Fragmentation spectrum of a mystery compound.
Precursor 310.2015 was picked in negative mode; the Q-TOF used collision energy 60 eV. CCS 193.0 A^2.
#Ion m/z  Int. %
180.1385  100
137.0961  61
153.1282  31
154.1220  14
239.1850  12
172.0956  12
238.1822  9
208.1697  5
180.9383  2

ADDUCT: [M-H]-
FORMULA: C17H29NO4
SMILES: CC1CCCC(CC(=O)N(CCC(=O)O)C2CCOCC2)C1
